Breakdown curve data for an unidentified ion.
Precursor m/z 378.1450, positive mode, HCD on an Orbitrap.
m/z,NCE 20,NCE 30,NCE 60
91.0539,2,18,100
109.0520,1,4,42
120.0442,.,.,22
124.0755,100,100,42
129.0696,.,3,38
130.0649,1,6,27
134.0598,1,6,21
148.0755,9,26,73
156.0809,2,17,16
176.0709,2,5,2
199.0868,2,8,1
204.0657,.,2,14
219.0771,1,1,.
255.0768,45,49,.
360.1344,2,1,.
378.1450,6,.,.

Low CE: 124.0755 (C7H10NO+) most intense. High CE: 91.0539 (C7H7+) most intense.
Q: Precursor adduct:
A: [M+H]+
Q: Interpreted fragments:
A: 255.0768 C14H11N2O3+; 204.0657 C11H10NO3+; 148.0755 C9H10NO+; 134.0598 C8H8NO+; 130.0649 C9H8N+; 124.0755 C7H10NO+; 120.0442 C7H6NO+; 109.0520 C6H7NO+
Q: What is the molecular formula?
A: C21H19N3O4
Q: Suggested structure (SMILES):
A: CN1C(=O)C(NC(=O)c2cc(Cc3ccccc3)on2)COc2ccccc21
